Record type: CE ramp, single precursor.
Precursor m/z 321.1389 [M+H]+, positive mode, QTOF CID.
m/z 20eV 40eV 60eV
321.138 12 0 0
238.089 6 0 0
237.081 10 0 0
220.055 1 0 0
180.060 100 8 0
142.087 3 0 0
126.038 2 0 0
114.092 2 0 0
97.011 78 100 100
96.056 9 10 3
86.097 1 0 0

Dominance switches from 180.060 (C8H10N3S+) to 97.011 (C5H5S+) across the collision energy range.
FORMULA	C15H20N4O2S
SMILES	CCC(C)C(=O)NCC(=O)Nc1ccnn1Cc1ccsc1
